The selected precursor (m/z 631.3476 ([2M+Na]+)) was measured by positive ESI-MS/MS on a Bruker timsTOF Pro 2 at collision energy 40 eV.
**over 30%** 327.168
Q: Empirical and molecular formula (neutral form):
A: C17H24N2O3
Q: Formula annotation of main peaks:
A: 327.168 C17H24N2NaO3+
